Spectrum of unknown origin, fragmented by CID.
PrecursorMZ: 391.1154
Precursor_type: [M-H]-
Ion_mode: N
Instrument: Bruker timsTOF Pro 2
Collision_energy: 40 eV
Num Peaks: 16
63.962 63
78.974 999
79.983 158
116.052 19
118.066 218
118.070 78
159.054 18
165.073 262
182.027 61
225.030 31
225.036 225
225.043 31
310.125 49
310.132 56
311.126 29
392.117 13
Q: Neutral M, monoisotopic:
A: 392.1228
Q: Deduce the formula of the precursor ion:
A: C19H23N2O3S2-
Q: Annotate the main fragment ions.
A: 165.073 C10H13S-, 118.066 C8H8N-, 78.974 HNO2S-
Q: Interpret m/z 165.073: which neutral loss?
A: C9H10N2O3S
Q: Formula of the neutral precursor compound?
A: C19H24N2O3S2
Q: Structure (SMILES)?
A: NS(=O)(=O)Cc1ccc(CNC(=O)c2cc3c(s2)CCCCCC3)cc1
Q: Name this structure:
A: N-{[4-(sulfamoylmethyl)phenyl]methyl}-4H,5H,6H,7H,8H,9H-cycloocta[b]thiophene-2-carboxamide
